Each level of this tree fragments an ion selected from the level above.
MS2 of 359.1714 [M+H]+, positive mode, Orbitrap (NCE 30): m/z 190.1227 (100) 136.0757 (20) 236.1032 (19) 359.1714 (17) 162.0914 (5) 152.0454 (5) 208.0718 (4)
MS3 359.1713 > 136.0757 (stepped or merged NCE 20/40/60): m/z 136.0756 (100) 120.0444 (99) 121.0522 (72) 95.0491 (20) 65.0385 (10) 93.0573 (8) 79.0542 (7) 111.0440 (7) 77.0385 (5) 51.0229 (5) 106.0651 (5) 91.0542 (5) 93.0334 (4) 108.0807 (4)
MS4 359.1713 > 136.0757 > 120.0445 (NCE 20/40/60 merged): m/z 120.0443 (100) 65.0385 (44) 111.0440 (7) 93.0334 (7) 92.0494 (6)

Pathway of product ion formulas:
C18H23N4O4+ -(C10H13N3O3)-> C8H10NO+ -(CH4)-> C7H6NO+
1. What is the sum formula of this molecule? C18H22N4O4
2. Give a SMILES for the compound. N1(c2ccccc2OC)CCC(NC(=O)c2cn(C)c(=O)[nH]c2=O)CC1
